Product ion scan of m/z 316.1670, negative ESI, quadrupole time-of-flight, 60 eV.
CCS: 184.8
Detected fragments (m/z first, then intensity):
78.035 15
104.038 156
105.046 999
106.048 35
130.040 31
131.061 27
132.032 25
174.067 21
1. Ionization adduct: [M-H]-
2. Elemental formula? C17H23N3O3
3. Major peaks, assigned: 130.040 C7H4N3-, 105.046 C6H5N2-, 104.038 C6H4N2-
4. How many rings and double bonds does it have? 8
5. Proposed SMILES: CCOC1CC(NC(=O)c2cc(C#N)[nH]c2C)C12CCOCC2
